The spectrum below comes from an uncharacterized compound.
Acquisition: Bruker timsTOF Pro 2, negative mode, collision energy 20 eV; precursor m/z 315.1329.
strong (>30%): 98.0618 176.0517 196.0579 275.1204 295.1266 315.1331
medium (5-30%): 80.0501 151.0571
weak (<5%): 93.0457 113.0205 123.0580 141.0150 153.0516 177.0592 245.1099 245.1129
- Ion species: [M-H]-
- Identify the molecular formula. C15H19F3N2O2
- What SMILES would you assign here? CCC(NC(=O)N1CC(F)CC1CO)c1ccc(F)cc1F
